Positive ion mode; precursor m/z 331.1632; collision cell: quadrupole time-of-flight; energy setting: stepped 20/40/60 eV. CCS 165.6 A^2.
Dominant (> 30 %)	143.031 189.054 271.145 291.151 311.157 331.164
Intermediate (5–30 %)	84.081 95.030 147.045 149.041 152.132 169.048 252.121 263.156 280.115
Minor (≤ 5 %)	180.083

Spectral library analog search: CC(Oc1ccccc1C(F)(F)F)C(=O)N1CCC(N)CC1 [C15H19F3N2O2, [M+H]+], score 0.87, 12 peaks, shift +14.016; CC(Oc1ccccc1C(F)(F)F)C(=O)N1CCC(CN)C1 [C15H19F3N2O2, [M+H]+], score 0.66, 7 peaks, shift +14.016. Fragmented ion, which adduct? [M+H]+. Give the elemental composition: C16H21F3N2O2. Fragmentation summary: 311.157 C16H21F2N2O2+; 291.151 C16H20FN2O2+; 280.115 C15H16F2NO2+; 271.145 C16H19N2O2+; 189.054 C9H8F3O+; 152.132 C9H16N2+; 147.045 C9H7O2+; 84.081 C5H10N+. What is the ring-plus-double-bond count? 6. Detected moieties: amide; secondary amine; benzene ring; piperidine; trifluoromethyl. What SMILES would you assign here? C1CC(NC)CCN1C(=O)C(C)Oc1ccccc1C(F)(F)F.
